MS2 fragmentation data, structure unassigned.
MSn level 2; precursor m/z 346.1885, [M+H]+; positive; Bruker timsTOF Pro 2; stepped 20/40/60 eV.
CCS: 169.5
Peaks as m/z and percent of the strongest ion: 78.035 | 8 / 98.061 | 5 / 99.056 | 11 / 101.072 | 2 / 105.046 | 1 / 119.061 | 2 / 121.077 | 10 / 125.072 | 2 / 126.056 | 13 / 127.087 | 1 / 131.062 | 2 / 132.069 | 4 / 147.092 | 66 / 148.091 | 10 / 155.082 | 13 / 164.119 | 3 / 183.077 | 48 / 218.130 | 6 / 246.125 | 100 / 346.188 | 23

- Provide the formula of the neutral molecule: C17H23N5O3
- Predicted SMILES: O=C1CN(C(=O)CCC(=O)N2CCN(c3ccccn3)CC2)CCN1
